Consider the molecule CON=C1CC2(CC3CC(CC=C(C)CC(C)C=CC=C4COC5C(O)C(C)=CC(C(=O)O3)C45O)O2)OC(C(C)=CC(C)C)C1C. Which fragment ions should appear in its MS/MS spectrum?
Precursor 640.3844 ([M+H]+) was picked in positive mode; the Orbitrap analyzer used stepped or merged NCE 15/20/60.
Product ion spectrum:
(218.1545 44%) = C14H20NO+ / (199.1120 100%) / (166.1592 38%) = C11H20N+ / (143.0855 43%) = C11H11+ / (105.0698 38%) = C8H9+ / (98.0599 71%) = C5H8NO+ / (81.0697 37%) = C6H9+ / (79.0540 38%) = C6H7+
